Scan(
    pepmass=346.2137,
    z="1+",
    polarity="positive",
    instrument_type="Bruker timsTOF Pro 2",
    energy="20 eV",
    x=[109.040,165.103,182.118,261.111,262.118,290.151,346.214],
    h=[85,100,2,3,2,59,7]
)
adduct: [M+H]+
formula: C19H27N3O3
fragments: 290.151 C15H20N3O3+, 165.103 C9H13N2O+, 109.040 C5H5N2O+
smiles: CC(C)(C)n1ncc(C(=O)Nc2cc(OCC)ccc2OCC)c1C
